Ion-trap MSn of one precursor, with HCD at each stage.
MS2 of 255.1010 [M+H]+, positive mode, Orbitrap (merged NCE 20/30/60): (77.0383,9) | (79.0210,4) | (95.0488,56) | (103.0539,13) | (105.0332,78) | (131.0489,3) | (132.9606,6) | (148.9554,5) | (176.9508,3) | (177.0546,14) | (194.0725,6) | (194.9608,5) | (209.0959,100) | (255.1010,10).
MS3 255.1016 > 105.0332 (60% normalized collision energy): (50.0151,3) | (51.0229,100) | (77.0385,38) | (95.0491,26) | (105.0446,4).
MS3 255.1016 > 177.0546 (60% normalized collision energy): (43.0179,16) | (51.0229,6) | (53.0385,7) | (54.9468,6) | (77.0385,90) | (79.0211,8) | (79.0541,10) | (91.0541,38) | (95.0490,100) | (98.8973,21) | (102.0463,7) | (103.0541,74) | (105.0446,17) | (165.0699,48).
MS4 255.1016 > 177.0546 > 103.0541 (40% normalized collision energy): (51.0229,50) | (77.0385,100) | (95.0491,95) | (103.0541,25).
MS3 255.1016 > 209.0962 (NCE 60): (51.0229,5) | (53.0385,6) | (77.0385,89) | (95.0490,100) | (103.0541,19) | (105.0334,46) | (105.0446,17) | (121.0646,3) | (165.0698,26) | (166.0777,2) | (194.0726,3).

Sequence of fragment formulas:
C16H15O3+ -(C9H10O2)-> C7H5O+
C16H15O3+ -(C6H6)-> C10H9O3+ -(C2H2O3)-> C8H7+
C16H15O3+ -(CH2O2)-> C15H13O+
{"formula": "C16H14O3", "smiles": "c1(C(C)C(=O)O)cccc(C(=O)c2ccccc2)c1"}
